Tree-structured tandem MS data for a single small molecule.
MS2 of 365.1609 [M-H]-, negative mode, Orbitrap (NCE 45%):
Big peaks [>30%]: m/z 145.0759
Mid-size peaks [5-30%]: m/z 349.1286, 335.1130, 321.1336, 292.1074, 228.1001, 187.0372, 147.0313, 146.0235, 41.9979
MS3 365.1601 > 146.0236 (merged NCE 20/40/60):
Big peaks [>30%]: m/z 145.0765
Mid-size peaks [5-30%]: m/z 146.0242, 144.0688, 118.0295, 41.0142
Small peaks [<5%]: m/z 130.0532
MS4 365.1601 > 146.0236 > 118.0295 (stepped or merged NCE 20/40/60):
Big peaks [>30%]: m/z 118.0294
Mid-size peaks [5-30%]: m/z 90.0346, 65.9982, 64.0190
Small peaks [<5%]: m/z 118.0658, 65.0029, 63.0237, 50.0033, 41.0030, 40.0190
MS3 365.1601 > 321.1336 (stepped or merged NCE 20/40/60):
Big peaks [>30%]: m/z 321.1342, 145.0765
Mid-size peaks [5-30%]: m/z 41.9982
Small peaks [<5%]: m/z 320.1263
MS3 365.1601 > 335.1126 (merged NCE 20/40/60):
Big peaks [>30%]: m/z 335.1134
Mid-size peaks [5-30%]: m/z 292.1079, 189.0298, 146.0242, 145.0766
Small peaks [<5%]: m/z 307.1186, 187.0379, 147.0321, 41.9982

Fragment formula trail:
C20H21N4O3- -(C2H4O)-> C18H17N4O2-
C20H21N4O3- -(C2H6)-> C18H15N4O3-
Formula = C20H22N4O3
Smiles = COc1ccc(Cc2n[nH]c(Nc3cc(C)cc(C)c3)nc2=O)cc1OC
